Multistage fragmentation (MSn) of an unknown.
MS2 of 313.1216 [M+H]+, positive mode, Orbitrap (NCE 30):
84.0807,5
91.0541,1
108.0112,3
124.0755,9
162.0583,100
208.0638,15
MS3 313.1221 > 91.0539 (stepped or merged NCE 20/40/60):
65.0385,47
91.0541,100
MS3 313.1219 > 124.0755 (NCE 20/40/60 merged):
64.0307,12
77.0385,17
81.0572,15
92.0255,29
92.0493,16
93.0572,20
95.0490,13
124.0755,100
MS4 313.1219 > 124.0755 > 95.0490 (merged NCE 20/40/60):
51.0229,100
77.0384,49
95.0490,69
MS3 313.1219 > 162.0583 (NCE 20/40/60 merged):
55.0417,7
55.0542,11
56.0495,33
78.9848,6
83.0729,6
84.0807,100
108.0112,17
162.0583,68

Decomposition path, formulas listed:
C14H21N2O4S+ -(C7H14N2O4S)-> C7H7+
C14H21N2O4S+ -(C7H11NO3S)-> C7H10NO+ -(CH3N)-> C6H7O+
C14H21N2O4S+ -(C8H9NO2)-> C6H12NO2S+
formula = C14H20N2O4S
smiles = COc1ccccc1NC(=O)C1CCCN(S(C)(=O)=O)C1
name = N-(2-methoxyphenyl)-1-(methylsulfonyl)piperidine-3-carboxamide
